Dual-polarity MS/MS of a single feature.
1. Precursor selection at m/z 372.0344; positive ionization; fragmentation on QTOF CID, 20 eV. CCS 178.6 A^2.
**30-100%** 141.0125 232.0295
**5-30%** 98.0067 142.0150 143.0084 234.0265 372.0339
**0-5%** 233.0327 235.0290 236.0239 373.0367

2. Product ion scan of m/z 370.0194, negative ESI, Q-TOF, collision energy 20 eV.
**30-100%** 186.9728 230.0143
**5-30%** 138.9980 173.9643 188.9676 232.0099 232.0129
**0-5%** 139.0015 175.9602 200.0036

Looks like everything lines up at 371.0271 from 372.0344 as [M+H]+; 371.0267 from 370.0194 as [M-H]- neutral.
Q: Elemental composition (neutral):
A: C15H15Cl2N3O2S
Q: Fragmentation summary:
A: from the [M+H]+ precursor, 232.0295 C10H12Cl2NO+; 141.0125 C5H5N2OS+; 98.0067 C4H4NS+
Q: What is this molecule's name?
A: 2-(3,4-dichlorophenyl)-N-[(1,3-thiazol-2-yl)methyl]morpholine-4-carboxamide
Q: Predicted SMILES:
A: O=C(NCc1nccs1)N1CCOC(c2ccc(Cl)c(Cl)c2)C1
